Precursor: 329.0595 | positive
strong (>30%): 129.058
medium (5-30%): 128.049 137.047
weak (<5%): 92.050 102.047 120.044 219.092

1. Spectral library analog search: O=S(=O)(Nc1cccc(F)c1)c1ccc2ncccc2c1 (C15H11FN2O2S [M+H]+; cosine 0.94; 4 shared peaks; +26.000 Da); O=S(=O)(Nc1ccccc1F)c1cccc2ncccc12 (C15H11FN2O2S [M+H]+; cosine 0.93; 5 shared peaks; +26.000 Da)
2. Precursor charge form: [M+H]+
3. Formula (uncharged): C16H12N2O4S
4. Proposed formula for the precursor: C16H13N2O4S+
5. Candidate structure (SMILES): O=C(O)c1cccc(NS(=O)(=O)c2cccc3ncccc23)c1
6. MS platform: Bruker timsTOF Pro 2
7. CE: 40 eV
8. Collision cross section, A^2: 167.8
